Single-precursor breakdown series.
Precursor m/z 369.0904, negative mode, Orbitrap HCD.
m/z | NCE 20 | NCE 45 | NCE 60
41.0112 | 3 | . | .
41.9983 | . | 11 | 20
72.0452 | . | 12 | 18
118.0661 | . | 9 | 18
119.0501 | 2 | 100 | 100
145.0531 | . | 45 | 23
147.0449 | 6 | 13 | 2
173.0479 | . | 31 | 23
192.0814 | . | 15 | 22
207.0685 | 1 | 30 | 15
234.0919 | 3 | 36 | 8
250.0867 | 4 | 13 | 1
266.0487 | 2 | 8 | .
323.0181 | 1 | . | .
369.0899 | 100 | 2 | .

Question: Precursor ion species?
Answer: [M-H]-
Question: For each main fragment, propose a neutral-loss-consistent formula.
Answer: 234.0919 C16H12NO-, 192.0814 C14H10N-, 145.0531 C9H7NO-, 118.0661 C8H8N-, 72.0452 C3H6NO-, 41.9983 CNO-
Question: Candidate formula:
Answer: C19H18N2O4S
Question: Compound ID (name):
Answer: Parecoxib
Question: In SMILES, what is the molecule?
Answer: CCC(=O)NS(=O)(=O)c1ccc(-c2c(-c3ccccc3)noc2C)cc1
